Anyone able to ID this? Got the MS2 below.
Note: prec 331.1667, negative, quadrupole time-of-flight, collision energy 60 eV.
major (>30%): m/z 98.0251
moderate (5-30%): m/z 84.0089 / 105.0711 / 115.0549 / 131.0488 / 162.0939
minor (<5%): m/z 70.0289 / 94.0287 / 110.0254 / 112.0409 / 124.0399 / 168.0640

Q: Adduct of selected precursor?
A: [M-H]-
Q: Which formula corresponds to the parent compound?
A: C18H24N2O4
Q: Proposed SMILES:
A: COCCN1CC(C(=O)NCC2(O)Cc3ccccc3C2)CC1=O
